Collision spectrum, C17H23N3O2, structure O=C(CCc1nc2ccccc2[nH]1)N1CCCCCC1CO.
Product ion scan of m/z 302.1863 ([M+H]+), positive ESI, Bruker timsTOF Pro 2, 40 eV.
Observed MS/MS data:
strong (>30%): 131.061 [C8H7N2+] 166.123 [C10H16NO+] 173.072 [C10H9N2O+]
medium (5-30%): 112.113 [C7H14N+] 130.123 [C7H16NO+] 145.077 [C9H9N2+] 191.082 284.176 [C17H22N3O+]
weak (<5%): 95.086 [C7H11+]
Collision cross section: 175.1
